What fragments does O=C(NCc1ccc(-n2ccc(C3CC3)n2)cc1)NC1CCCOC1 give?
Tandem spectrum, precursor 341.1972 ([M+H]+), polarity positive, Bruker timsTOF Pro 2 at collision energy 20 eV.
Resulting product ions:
85.065 3 C5H9O+
102.092 15 C5H12NO+
185.108 28 C12H13N2+
197.108 62 C13H13N2+
240.114 100 C14H14N3O+
341.198 39 C19H25N4O2+
CCS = 179.1
